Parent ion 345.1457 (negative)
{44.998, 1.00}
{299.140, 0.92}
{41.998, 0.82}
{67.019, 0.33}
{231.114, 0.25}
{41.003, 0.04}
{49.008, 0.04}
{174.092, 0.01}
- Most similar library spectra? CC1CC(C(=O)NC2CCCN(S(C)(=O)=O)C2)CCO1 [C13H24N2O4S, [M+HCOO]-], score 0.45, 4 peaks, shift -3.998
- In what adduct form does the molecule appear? [M+HCOO]-
- neutral_monoisotopic_mass: 300.1474
- Molecular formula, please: C17H20N2O3
- Interpreted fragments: 299.140 C17H19N2O3-; 231.114 C13H15N2O2-; 67.019 C4H3O-; 49.008 C4H-; 41.998 CNO-; 41.003 C2HO-
- What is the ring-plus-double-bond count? 9
- Proposed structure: Cc1ccc(C(=O)NCCCNC(=O)c2ccco2)cc1C
- Which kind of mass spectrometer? Orbitrap ID-X, MSn scans merged into one pseudo-MS2
- Energy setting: merged NCE 15/20/40/60
